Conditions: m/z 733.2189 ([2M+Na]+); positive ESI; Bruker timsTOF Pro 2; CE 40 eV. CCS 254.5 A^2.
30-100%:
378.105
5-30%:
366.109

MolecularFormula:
C16H16F3N3O3
